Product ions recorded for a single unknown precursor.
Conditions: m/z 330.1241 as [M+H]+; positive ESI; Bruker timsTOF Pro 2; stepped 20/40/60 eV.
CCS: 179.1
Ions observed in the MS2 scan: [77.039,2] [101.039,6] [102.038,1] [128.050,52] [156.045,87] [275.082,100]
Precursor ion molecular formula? C20H16N3O2+
MS2 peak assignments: 275.082 C17H11N2O2+, 156.045 C10H6NO+, 128.050 C9H6N+
Which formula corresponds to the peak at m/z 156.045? C10H6NO+
What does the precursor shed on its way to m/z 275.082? C3H5N
Give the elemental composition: C20H15N3O2
Give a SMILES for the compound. C#CCNC(=O)c1ccccc1NC(=O)c1cccc2cccnc12
Compound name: N-{2-[(prop-2-yn-1-yl)carbamoyl]phenyl}quinoline-8-carboxamide
